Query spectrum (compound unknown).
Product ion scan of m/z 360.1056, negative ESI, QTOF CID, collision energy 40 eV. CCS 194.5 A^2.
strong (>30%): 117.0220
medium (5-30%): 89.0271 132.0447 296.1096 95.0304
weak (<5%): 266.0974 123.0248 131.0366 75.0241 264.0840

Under [M-H]-, neutral M equals 360.1056 + 1.0073 = 361.1129 Da.
89 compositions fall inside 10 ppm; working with C19H17F2NO4 (+0.9 ppm; RDBE 11).
Diagnostic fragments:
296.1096 C18H15FNO2-, loss of CHFO2
266.0974 C17H13FNO-, loss of C2H3FO3
132.0447 C8H6NO-, loss of C11H10F2O3
123.0248 C7H4FO-, loss of C12H12FNO3
117.0220 C7H3NO-, loss of C12H13F2O3
95.0304 C6H4F-, loss of C13H12FNO4
89.0271 C6H3N-, loss of C13H13F2O4
Substructure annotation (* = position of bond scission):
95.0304 *c1ccc(F)cc1
The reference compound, O=C(O)c1ccc(C(=O)NCC2CCOC2c2ccc(F)cc2)c(F)c1, has the formula C19H17F2NO4.
No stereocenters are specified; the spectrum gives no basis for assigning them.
